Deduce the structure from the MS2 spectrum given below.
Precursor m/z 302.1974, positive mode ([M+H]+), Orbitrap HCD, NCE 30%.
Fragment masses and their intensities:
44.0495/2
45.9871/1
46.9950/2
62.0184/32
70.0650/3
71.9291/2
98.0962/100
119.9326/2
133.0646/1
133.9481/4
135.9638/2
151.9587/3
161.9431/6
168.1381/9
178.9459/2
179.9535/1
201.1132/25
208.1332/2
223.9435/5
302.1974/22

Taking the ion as [M+H]+, the neutral mass is 302.1974 - 1.0073 = 301.1901 Da.
Elemental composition C16H23N5O (-0.5 ppm, RDBE 8), picked from 6 formulas within 5 ppm.
The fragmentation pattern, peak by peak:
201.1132 C11H13N4+, loss of C5H11NO
168.1381 C10H18NO+, loss of C6H6N4
98.0962 C6H12N+, loss of C10H12N4O
Give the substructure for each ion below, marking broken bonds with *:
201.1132 *CCC(CC*)Nc1ncnn2cccc12
168.1381 *C1CCN(CC2CCOC2)CC1
98.0962 *CN1CCC(*)CC1
Structure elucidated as c1cc2c(NC3CCN(CC4CCOC4)CC3)ncnn2c1; its formula is C16H23N5O.
